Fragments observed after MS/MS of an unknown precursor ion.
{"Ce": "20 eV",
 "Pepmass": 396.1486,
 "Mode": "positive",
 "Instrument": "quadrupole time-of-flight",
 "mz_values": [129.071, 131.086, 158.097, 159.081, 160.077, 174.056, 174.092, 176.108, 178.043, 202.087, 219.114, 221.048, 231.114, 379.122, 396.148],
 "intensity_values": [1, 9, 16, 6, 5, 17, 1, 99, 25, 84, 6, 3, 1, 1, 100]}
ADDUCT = [M+H]+
FORMULA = C22H22ClN3O2
SMILES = O=C(NCCc1c[nH]c2cc(Cl)ccc12)N1CCC2(C1)OCc1ccccc12
